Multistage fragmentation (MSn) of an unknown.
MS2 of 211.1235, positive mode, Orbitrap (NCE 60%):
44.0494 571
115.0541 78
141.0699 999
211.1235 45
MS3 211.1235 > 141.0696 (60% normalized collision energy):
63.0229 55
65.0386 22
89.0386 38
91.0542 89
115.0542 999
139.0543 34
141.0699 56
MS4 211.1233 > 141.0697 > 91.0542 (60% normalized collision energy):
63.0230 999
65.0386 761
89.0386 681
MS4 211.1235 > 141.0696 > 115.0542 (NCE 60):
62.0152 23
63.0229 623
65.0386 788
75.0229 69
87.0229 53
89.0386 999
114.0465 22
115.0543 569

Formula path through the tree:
C14H15N2+ -(C3H6N2)-> C11H9+ -(C4H2)-> C7H7+
C14H15N2+ -(C3H6N2)-> C11H9+ -(C2H2)-> C9H7+
- Ionized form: [M+H]+
- What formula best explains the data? C14H14N2
- To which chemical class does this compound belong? Benzenoids / Naphthalenes
- Enter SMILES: c1ccc2c(CC3=NCCN3)cccc2c1
- What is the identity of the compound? naphazoline
